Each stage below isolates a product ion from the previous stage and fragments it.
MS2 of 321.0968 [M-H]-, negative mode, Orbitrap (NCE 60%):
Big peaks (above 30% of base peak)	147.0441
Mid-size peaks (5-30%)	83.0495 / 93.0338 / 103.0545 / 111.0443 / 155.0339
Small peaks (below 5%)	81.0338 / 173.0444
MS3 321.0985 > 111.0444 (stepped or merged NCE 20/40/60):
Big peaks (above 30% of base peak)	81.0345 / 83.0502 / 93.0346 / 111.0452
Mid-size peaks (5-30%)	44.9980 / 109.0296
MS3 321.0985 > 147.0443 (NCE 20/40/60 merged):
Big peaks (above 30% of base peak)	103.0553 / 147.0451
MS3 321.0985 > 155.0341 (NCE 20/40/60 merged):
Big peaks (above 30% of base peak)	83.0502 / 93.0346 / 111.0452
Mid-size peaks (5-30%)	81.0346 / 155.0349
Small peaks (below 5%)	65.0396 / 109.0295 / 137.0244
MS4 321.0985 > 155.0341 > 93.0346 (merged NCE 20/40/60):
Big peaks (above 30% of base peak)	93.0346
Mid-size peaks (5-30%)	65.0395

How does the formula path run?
C16H17O7- -(C10H10O5)-> C6H7O2-
C16H17O7- -(C7H10O5)-> C9H7O2-
C16H17O7- -(C9H10O3)-> C7H7O4- -(CH2O3)-> C6H5O-
Proposed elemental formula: C16H18O7
Output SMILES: O=C(C=Cc1ccccc1)OC1CC(O)(C(=O)O)CC(O)C1O
Name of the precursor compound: 5-O-Cinnamoylquinic acid
